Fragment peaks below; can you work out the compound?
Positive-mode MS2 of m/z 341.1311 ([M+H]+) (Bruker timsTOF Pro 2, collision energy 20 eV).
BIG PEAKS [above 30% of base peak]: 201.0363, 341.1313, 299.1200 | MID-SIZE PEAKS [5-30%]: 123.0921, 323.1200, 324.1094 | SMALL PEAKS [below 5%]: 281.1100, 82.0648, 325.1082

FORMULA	C16H18F2N2O4
SMILES	COc1cc(C(=O)N2C3CCC2CC(=O)NC3)ccc1OC(F)F
